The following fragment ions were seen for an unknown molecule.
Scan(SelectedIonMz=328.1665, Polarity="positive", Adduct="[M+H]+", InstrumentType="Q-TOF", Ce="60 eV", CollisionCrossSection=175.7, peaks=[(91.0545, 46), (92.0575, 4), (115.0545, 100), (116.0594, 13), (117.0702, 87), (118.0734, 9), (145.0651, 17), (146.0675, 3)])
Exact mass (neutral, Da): 327.1583. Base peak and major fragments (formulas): 145.0651 C10H9O+; 117.0702 C9H9+; 115.0545 C9H7+; 91.0545 C7H7+. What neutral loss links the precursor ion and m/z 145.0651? C8H13N3O2. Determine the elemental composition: C18H21N3O3. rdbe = 10. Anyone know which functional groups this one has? amide; benzene ring; morpholine. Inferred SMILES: Cc1noc(C2C(C)OCCN2C(=O)c2cccc3c2CCC3)n1.
